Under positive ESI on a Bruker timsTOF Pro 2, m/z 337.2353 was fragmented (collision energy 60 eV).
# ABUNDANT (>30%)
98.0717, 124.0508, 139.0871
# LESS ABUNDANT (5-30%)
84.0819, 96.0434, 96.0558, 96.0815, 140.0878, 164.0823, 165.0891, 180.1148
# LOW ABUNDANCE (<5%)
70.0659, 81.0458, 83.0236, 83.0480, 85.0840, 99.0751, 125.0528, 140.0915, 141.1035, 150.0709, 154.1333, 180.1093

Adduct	[M+H]+
Precursor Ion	C16H29N6O2+
Fragments	139.0871 C7H11N2O+; 124.0508 C5H6N3O+; 98.0717 C4H8N3+; 96.0815 C6H10N+; 84.0819 C5H10N+
Formula	C16H28N6O2
Rdbe	6
Smiles	Cn1nc(C(C)(C)C)cc1NC(=O)NC1CCN(CC(N)=O)CC1
